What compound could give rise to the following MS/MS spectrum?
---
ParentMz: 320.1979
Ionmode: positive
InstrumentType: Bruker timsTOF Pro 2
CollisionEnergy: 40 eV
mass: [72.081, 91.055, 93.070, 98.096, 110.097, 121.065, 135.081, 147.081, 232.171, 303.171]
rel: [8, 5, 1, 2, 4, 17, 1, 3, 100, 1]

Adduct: [M+H]+
Formula: C17H25N3O3
Smiles: COc1ccccc1CC1CCCN(C(C)C(=O)NC(N)=O)C1
